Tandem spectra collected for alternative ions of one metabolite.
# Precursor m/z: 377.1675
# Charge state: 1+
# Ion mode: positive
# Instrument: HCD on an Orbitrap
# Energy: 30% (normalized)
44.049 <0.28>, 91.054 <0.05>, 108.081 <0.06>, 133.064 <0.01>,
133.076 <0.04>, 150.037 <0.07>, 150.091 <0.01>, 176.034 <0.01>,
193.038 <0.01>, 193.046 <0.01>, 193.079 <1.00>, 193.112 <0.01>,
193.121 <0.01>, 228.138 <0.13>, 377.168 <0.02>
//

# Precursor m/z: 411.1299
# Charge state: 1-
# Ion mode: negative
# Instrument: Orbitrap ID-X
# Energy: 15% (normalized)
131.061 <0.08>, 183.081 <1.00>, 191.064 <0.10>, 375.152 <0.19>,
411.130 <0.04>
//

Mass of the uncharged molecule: 376.1602 from 377.1675 as [M+H]+; 376.1605 from 411.1299 as [M+Cl]-.
{"formula": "C23H24N2OS", "fragments": "from the [M+Cl]- precursor, 375.152 C23H23N2OS-; 183.081 C13H11O-; 131.061 C8H7N2-", "smiles": "Cc1ccccc1NC(S)=NCCOc1ccccc1Cc1ccccc1"}
